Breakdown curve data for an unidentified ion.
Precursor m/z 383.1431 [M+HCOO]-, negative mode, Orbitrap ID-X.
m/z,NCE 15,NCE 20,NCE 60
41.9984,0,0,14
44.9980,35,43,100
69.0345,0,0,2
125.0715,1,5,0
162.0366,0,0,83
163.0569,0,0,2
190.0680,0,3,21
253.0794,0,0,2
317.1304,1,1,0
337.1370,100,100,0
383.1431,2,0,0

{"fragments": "337.1370 C17H19F2N2O3-, 162.0366 C9H5FNO-, 41.9984 CNO-", "formula": "C17H20F2N2O3", "smiles": "NC(=O)C1(O)CCN(C(=O)C2(c3ccc(F)cc3F)CCC2)CC1"}
